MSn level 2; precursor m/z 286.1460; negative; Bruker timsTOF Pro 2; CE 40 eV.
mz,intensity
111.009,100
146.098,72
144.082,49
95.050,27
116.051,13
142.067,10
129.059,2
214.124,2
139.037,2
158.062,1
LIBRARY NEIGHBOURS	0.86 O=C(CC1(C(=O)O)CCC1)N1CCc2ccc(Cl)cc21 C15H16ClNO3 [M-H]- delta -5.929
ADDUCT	[M-H]-
FORMULA	C17H21NO3
GROUPS	carboxylic acid, amide, benzene ring
SMILES	O=C(CC1(C(=O)O)CCC1)N1CCCCc2ccccc21
